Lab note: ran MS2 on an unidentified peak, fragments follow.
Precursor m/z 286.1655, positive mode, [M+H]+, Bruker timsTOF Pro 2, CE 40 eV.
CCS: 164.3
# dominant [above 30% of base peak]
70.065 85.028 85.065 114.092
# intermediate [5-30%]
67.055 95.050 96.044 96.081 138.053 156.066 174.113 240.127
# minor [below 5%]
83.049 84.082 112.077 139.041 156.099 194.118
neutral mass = 285.1576
precursor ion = C14H24NO5+
fragments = 174.113 C8H16NO3+; 114.092 C6H12NO+; 85.065 C5H9O+; 85.028 C4H5O2+; 70.065 C4H8N+
formula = C14H23NO5
rdbe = 4
groups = carboxylic acid, amide
smiles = CCOC1CC1C(=O)N(CCC(=O)O)CC1CCCO1
